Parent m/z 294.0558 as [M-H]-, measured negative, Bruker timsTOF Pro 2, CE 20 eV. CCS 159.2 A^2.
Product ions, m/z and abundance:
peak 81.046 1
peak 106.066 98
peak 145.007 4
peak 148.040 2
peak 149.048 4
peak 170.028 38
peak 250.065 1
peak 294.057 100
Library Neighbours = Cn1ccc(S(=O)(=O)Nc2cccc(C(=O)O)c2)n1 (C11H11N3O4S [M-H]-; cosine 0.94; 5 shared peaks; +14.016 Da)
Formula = C12H13N3O4S
Smiles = Cc1ccc(NS(=O)(=O)c2ccn(C)n2)cc1C(=O)O
Name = 2-methyl-5-(1-methyl-1H-pyrazole-3-sulfonamido)benzoic acid
